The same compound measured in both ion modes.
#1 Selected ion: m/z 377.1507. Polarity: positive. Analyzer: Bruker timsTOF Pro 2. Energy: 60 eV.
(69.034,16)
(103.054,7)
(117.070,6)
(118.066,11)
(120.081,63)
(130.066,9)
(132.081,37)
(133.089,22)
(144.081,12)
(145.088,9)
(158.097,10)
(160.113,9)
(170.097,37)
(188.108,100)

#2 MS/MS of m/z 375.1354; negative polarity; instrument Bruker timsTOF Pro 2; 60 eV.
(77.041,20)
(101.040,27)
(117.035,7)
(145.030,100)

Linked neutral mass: 376.1434 from 377.1507 as [M+H]+, 376.1427 from 375.1354 as [M-H]-
Question: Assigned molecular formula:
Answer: C22H20N2O4
Question: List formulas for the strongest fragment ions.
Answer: from the [M-H]- precursor, 145.030 C9H5O2-, 117.035 C8H5O-, 101.040 C8H5-, 77.041 C6H5-
Question: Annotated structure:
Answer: CC(NC(=O)c1cc(=O)c2ccccc2o1)c1ccc(N2CCCC2=O)cc1
